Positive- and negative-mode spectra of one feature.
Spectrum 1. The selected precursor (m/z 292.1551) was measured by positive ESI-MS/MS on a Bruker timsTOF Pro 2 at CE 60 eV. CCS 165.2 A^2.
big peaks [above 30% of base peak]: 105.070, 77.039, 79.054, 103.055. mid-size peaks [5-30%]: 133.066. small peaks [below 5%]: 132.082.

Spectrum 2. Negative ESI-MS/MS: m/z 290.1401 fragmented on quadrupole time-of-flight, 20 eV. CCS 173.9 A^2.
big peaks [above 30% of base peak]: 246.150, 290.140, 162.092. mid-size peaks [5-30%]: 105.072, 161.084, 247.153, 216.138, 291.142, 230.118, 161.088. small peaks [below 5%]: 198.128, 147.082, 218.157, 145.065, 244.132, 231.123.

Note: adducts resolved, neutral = 291.1478 from 292.1551 as [M+H]+; 291.1474 from 290.1401 as [M-H]-.
- Neutral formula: C16H21NO4
- Note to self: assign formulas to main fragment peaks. from the [M+H]+ precursor, 133.066 C9H9O+, 105.070 C8H9+, 103.055 C8H7+, 77.039 C6H5+
- Which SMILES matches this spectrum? Cc1cccc(C(=O)N(CC(=O)O)C2CCOCC2)c1C
